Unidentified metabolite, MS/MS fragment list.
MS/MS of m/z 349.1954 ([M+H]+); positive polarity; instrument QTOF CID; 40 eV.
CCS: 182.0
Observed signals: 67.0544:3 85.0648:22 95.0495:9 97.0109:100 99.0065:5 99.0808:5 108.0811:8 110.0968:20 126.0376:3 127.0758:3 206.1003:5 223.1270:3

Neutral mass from [M+H]+: 349.1954 - 1.0073 = 348.1881 Da.
We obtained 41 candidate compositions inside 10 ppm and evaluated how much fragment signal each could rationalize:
C16H29FN2O3S -0.5 ppm, 95%
C17H33O3PS -2.0 ppm, 76%
C19H28N2O2S +2.8 ppm, 98%
C16H32N2O2S2 -6.9 ppm, 93%
C12H25FN8OS +7.2 ppm, 96%
Final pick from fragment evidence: C19H28N2O2S, at +2.8 ppm, RDBE 7.
How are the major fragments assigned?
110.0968 C7H12N+, loss of C12H17NO2S
108.0811 C7H10N+, loss of C12H19NO2S
97.0109 C5H5S+, loss of C14H24N2O2
95.0495 C6H7O+, loss of C13H22N2OS
85.0648 C5H9O+, loss of C14H20N2OS
Suggested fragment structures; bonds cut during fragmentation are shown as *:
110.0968 *C1CC12CCNCC2
108.0811 *C1CC12CCNCC2
97.0109 *Cc1ccsc1
95.0495 *CC1(CC(*)=O)CC1
Compound: COCC1(CC(=O)N(Cc2ccsc2)C2CC23CCNCC3)CC1; Formula: C19H28N2O2S
